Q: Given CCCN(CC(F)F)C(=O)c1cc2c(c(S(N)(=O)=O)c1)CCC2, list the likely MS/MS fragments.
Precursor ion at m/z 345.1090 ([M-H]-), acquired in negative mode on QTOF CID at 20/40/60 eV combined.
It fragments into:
  77.966|3% NO2S-
  79.981|3% H2NO2S-
  195.036|3%
  197.073|10%
  198.080|13%
  213.116|3%
  222.023|2% C10H8NO3S-
  239.119|3%
  241.135|9%
  305.098|10% C15H17N2O3S-
  325.104|33% C15H18FN2O3S-
  345.110|100% C15H19F2N2O3S-
